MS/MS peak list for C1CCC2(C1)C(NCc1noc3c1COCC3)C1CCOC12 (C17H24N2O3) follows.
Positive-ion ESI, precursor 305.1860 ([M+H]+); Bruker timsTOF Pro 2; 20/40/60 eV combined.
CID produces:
- 30-100%: 83.0497 [C5H7O+], 151.1123 [C10H15O+]
- 5-30%: 79.0547 [C6H7+], 81.0704 [C6H9+], 91.0547 [C7H7+], 105.0704 [C8H9+], 107.0860 [C8H11+], 305.1865 [C17H25N2O3+]
CCS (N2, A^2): 178.0
